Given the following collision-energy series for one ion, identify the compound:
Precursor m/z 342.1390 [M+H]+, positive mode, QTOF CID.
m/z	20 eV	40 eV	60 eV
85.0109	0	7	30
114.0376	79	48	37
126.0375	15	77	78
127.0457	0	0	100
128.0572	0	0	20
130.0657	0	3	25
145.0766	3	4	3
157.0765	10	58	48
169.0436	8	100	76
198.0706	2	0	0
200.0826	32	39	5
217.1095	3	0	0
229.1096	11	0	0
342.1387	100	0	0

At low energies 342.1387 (C17H20N5OS+) dominates the spectrum; 127.0457 (C6H9NS+) does so at high energies.
Fragments	229.1096 C12H13N4O+, 200.0826 C11H10N3O+, 169.0436 C7H9N2OS+, 157.0765 C10H9N2+, 127.0457 C6H9NS+, 126.0375 C6H8NS+, 114.0376 C5H8NS+
Formula	C17H19N5OS
Smiles	Cc1nc(C)c(CNC(=O)NCc2ccc(-n3cccn3)cc2)s1
Name	3-[(2,4-dimethyl-1,3-thiazol-5-yl)methyl]-1-{[4-(1H-pyrazol-1-yl)phenyl]methyl}urea
